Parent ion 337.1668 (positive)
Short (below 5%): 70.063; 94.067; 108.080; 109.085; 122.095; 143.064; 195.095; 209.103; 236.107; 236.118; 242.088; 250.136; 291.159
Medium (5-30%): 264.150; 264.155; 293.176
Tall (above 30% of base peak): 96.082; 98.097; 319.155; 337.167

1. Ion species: [M+H-H2O]+
2. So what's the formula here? C19H22N4O3
3. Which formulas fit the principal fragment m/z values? 319.155 C19H19N4O+, 98.097 C6H12N+, 96.082 C6H10N+
4. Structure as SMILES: CN1CCC(Nc2ccccc2NC(=O)c2ccc(C(=O)O)nc2)CC1
5. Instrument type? Bruker timsTOF Pro 2
6. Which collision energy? 20 eV
7. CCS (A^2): 185.6
